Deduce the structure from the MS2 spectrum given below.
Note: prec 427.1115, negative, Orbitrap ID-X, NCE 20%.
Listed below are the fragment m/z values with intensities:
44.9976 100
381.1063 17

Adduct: [M+HCOO]-
Formula: C16H22N4O3S2
Smiles: CCn1cnc(S(=O)(=O)N2CCC(C(=O)NCc3cccs3)CC2)c1
Name: 1-[(1-ETHYL-1H-IMIDAZOL-4-YL)SULFONYL]-N-[(THIOPHEN-2-YL)METHYL]PIPERIDINE-4-CARBOXAMIDE
